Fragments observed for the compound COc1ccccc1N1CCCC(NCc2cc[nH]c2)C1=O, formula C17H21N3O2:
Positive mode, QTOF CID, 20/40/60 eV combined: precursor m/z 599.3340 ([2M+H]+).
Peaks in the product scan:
80.050, 4 = C5H6N+
176.108, 19 = C11H14NO+
203.117, 9 = C12H15N2O+
221.129, 100 = C12H17N2O2+
300.171, 27 = C17H22N3O2+
Ion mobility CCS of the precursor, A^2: 238.3
